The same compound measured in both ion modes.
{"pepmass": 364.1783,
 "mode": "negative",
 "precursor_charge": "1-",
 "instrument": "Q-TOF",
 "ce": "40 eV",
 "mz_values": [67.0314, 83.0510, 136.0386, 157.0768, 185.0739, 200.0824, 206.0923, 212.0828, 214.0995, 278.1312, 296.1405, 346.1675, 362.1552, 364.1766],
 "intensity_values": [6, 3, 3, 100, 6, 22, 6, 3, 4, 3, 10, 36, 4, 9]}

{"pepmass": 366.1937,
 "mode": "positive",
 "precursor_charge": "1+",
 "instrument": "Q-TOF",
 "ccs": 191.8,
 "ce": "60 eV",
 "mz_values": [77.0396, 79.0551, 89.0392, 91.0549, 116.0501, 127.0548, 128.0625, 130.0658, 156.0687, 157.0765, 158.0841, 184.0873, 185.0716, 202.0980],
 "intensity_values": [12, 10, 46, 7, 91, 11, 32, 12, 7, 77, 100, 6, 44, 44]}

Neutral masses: 365.1856 from 364.1783 as [M-H]-; 365.1864 from 366.1937 as [M+H]+.
FORMULA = C20H23N5O2
FRAGMENTS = from the [M-H]- precursor, 346.1675 C20H20N5O-, 296.1405 C17H18N3O2-, 206.0923 C10H12N3O2-, 200.0824 C11H10N3O-, 157.0768 C10H9N2-
SMILES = Cc1nnc2ccc(C(=O)NC3CC(Cn4cccn4)CC3O)cc2c1C
